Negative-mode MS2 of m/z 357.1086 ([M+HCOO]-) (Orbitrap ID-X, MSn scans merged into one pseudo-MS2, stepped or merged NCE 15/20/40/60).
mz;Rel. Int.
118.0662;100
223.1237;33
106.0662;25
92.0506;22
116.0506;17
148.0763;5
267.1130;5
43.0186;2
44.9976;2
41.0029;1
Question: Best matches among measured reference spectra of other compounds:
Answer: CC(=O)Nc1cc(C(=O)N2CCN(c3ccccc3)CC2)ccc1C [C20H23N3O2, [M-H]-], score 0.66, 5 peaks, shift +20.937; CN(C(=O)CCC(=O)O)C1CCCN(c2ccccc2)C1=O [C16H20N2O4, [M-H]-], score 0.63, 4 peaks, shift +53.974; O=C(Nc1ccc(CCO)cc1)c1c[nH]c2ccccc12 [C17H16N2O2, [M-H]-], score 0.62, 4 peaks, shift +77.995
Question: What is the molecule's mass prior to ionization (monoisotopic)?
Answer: 312.1110
Question: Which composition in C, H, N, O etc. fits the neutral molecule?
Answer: C17H16N2O4
Question: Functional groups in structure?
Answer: carbamate, benzene ring
Question: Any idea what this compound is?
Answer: (2-oxo-3-phenyl-1,3-oxazolidin-5-yl)methyl phenylcarbamate
Question: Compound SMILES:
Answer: O=C(Nc1ccccc1)OCC1CN(c2ccccc2)C(=O)O1
